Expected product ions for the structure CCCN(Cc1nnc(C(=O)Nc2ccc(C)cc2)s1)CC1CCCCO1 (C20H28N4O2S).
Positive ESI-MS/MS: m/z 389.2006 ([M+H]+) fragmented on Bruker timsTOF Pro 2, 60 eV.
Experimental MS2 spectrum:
strong (>30%): 170.155
medium (5-30%): 72.083 79.055 81.072 86.098 97.066 99.082 128.108 142.124
weak (<5%): 77.040 110.097 114.129
Collision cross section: 206.6
